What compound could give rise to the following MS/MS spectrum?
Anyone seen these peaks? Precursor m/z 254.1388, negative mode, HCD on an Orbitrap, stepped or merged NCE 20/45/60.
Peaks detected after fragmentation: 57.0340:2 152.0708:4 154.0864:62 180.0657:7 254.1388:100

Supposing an [M-H]- ion, M works out to 254.1388 + 1.0073 = 255.1461 Da.
Exam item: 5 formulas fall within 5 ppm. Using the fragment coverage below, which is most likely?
C7H22N5O3P +0.2 ppm, 100%
C8H22ClN5O2 -0.5 ppm, 12%
C14H22FNS +1.5 ppm, 0%
C11H23F2NOS -3.0 ppm, 12%
C13H21NO4 -3.8 ppm, 100%
Coverage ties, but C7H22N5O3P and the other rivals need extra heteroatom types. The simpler C13H21NO4 is right (-3.8 ppm; RDBE 4).
Identify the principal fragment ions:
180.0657 C9H10NO3-, loss of C4H10O
154.0864 C8H12NO2-, loss of C5H8O2 (Boc group as isobutene + CO2)
152.0708 C8H10NO2-, loss of C5H10O2
What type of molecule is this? Carboxylic acids and derivatives
These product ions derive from CC(C)(C)OC(=O)N1C(C(=O)O)CC2CCCC21, molecular formula C13H21NO4.
